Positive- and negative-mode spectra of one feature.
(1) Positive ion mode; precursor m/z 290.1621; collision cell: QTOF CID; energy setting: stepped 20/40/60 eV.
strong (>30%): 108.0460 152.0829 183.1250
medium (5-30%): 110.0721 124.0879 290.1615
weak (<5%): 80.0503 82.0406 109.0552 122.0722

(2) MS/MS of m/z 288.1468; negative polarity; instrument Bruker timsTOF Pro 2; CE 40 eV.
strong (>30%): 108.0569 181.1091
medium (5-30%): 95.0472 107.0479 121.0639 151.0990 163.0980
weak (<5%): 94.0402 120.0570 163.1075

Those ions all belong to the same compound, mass 289.1548 from 290.1621 as [M+H]+, 289.1541 from 288.1468 as [M-H]-.
Which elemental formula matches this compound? C14H19N5O2
Q: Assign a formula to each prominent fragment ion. from the [M+H]+ precursor, 183.1250 C8H15N4O+; 152.0829 C7H10N3O+; 124.0879 C6H10N3+; 110.0721 C5H8N3+; 108.0460 C6H6NO+
Annotation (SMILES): Cc1c[nH]cc1C(=O)N(C)CC1OCCC1c1ncn[nH]1
